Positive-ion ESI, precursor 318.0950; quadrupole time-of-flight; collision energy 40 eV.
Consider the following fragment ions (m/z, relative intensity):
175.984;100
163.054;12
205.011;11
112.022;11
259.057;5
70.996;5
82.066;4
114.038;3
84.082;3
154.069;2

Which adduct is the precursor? [M+H]+. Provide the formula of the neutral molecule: C12H19N3O3S2. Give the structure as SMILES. CC(=O)NC1CCN(S(=O)(=O)c2sc(C)nc2C)CC1. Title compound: N-{1-[(2,4-dimethyl-1,3-thiazol-5-yl)sulfonyl]piperidin-4-yl}acetamide.
